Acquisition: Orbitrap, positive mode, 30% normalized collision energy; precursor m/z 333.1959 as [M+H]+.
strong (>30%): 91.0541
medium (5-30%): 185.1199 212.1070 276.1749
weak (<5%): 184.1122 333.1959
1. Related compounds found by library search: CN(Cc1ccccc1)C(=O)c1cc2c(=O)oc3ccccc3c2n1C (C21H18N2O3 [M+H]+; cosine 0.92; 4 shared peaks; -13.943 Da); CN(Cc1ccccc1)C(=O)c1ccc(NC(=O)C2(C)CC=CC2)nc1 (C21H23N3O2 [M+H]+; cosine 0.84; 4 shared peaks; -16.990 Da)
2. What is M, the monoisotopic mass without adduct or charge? 332.1889
3. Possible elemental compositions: C22H24N2O (-0.7 ppm), C16H29ClF4 (-2.3 ppm), C17H24F4N2 (+3.2 ppm); 12 CHNOPSFCl formulas within 5 ppm
4. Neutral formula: C22H24N2O
5. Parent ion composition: C22H25N2O+
6. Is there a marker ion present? 91.0541 = benzyl/tropylium
7. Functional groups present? amide, benzene ring
8. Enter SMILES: Cc1ccc(-c2cc(C(=O)N(C)Cc3ccccc3)c(C)[nH]2)cc1C
